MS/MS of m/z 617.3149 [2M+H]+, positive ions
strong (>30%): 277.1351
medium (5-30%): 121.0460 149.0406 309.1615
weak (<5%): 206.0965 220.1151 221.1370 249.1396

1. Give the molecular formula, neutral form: C16H21FN2O3
2. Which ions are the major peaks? 277.1351 C15H18FN2O2+
3. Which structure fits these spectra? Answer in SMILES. COC(C)(C(=O)N1CCCN(C)C(=O)C1)c1ccccc1F
4. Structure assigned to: 4-[2-(2-fluorophenyl)-2-methoxypropanoyl]-1-methyl-1,4-diazepan-2-one
5. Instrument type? Bruker timsTOF Pro 2
6. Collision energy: stepped 20/40/60 eV
7. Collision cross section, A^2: 233.6
